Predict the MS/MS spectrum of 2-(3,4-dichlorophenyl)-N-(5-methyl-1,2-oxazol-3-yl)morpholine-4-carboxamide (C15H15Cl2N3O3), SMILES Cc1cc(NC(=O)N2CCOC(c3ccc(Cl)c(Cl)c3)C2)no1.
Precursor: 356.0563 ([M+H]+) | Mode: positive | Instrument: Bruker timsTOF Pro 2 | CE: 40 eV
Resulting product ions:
- medium [5-30%]: 70.029 [C3H4NO+]; 99.056 [C4H7N2O+]; 117.058; 137.015 [C8H6Cl+]; 150.023 [C9H7Cl+]; 153.034; 162.023 [C10H7Cl+]; 171.981; 178.041 [C10H9ClN+]; 212.003 [C10H8Cl2N+]
- tall [30-100%]: 125.035 [C5H5N2O2+]; 158.977 [C7H5Cl2+]; 164.027 [C9H7ClN+]; 172.992 [C8H7Cl2+]; 179.050; 186.996; 188.003 [C8H8Cl2N+]; 214.019 [C10H10Cl2N+]; 232.029 [C10H12Cl2NO+]
CCS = 179.1
